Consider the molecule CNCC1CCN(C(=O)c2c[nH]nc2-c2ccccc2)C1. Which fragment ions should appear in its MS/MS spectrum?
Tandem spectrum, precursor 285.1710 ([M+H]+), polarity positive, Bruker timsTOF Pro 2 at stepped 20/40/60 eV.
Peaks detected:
mz,intensity
77.0390,6
84.0813,8
115.1240,27
116.0509,10
141.1032,3
144.0461,21
171.0564,100
285.1714,29
